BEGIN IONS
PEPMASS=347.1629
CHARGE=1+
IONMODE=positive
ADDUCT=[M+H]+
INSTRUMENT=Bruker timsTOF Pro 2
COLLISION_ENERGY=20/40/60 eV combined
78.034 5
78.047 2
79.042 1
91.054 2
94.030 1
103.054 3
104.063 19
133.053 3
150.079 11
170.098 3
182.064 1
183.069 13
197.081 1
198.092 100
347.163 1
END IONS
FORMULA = C19H18N6O
SMILES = CC(Nc1ncnc2c1cnn2C)c1ccc(Oc2cccnc2)cc1
